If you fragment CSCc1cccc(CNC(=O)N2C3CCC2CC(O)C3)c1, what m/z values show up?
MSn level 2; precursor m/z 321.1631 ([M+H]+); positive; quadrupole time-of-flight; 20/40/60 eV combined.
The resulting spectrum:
321.164 , 100; 128.107 , 83; 126.092 , 53; 110.097 , 30; 105.070 , 54; 93.070 , 46; 77.039 , 26; 68.050 , 65
CCS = 177.9
